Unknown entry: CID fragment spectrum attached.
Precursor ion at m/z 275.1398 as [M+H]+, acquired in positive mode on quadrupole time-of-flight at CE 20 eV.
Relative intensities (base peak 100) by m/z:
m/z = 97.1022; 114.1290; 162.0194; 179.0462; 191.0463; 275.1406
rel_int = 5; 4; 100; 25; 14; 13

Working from [M+H]+: M = 275.1398 - 1.0073 = 274.1325 Da.
Taking C15H18N2O3 from the 19 candidates at 10 ppm (+2.8 ppm error, RDBE 8).
So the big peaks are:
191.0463 C9H7N2O3+, loss of C6H12
179.0462 C8H7N2O3+, loss of C7H12
162.0194 C8H4NO3+, loss of C7H15N
114.1290 C7H16N+, loss of C8H3NO3
97.1022 C7H13+, loss of C8H6N2O3
Candidate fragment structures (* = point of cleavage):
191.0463 *CNC(=O)c1cccc2oc(=O)[nH]c12
179.0462 *NC(=O)c1cccc2oc(=O)[nH]c12
162.0194 *C(=O)c1cccc2oc(=O)[nH]c12
114.1290 *NCC1(C(C)C)CC1
Final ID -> CC(C)C1(CNC(=O)c2cccc3oc(=O)[nH]c23)CC1 | C15H18N2O3
Be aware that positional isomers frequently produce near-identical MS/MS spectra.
